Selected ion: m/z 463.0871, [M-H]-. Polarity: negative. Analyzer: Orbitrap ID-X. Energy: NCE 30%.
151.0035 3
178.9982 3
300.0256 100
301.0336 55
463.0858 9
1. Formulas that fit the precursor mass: C14H23ClF2N4O7S (-0.1 ppm), C21H20O12 (-2.4 ppm), C15H18F2N6O7S (+3.9 ppm); 206 CHNOPSFCl formulas within 5 ppm
2. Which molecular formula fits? C21H20O12
3. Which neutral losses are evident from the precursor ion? C6H10O5 (an anhydrohexose) to 301.0336
4. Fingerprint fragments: 151.0035 = flavonoid A-ring RDA ion (1,3A-)
5. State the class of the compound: Flavonoid glycosides
6. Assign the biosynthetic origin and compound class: Shikimates and Phenylpropanoids / Flavonoids
7. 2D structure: c1(O)cc(O)cc2oc(-c3ccc(O)c(O)c3)c(OC3OC(CO)C(O)C(O)C3O)c(=O)c12
